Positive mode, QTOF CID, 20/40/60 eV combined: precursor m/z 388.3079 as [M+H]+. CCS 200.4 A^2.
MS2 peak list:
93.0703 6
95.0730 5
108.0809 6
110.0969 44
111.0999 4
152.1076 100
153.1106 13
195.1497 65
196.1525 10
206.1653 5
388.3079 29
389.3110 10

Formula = C22H37N5O
Smiles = CCN1CCCC(CN(C)C(C)c2ncc(C(C)(C)C)o2)C1c1cnn(C)c1
